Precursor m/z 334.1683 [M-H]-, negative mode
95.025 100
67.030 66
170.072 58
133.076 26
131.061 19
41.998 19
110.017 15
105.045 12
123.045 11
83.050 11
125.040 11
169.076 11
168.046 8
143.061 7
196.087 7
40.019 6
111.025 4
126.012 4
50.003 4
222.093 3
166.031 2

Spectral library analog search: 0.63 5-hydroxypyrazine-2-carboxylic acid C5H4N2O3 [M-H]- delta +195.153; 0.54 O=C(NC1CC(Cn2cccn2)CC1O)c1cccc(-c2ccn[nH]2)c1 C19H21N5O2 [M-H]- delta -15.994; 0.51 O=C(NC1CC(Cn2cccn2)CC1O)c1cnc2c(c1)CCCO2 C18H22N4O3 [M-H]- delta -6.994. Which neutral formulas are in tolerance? C19H21N5O (+2.9 ppm), C11H25F4N5S (-3.3 ppm), C19H29NS2 (+4.3 ppm); 15 CHNOPSFCl formulas within 5 ppm. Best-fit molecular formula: C19H21N5O. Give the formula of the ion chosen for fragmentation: C19H20N5O-. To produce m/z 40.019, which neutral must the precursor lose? C17H18N4O. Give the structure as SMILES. OC(c1ncc[nH]1)C1CCN(c2cnc(-c3ccccc3)cn2)CC1. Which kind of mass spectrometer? Orbitrap ID-X. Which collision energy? NCE 60.
